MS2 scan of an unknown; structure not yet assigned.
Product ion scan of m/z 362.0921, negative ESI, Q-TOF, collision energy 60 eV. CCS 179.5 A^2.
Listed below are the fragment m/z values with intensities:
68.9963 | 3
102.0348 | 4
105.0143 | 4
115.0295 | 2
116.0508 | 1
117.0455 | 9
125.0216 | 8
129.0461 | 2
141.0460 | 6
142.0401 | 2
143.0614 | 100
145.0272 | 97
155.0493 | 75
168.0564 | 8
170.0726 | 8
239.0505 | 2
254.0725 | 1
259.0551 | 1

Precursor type [M-H]-; M(neutral) = 362.0921 + 1.0073 = 363.0994 Da.
Formula: C18H13F4N3O, -0.3 ppm, RDBE 12 (one of 107 candidates at 10 ppm).
Major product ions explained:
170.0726 C10H8N3-, loss of C8H4F4O
168.0564 C10H6N3-, loss of C8H6F4O
145.0272 C7H4F3-, loss of C11H8FN3O
143.0614 C9H7N2-, loss of C9H5F4NO
141.0460 C9H5N2-, loss of C9H7F4NO
105.0143 C7H2F-, loss of C11H10F3N3O
102.0348 C7H4N-, loss of C11H8F4N2O
68.9963 CF3-, loss of C17H12FN3O
Q: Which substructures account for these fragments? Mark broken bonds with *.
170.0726 *Nc1cc(C)nn1-c1ccccc1*
168.0564 *Nc1cc(C)nn1-c1ccccc1*
145.0272 *c1ccccc1C(F)(F)F
68.9963 *C(F)(F)F
Result: N-[1-(2-fluorophenyl)-3-methyl-1H-pyrazol-5-yl]-2-(trifluoromethyl)benzamide | C18H13F4N3O | FC(F)(F)c1ccccc1C(=O)Nc1cc(C)nn1-c1ccccc1F
